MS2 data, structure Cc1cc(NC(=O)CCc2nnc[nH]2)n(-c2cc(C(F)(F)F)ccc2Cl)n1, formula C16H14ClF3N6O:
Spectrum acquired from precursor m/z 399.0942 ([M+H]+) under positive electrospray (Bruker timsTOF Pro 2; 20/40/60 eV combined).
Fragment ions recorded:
strong (>30%): 276.0515 [C11H10ClF3N3+] 399.0947 [C16H15ClF3N6O+] 124.0510 [C5H6N3O+]
medium (5-30%): 96.0561 [C4H6N3+] 200.0560 [C9H6N5O+] 215.0186
weak (<5%): 180.0499 166.0293 208.0146 220.0685 [C11H8F2N3+] 199.0510 235.0254
CCS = 182.9
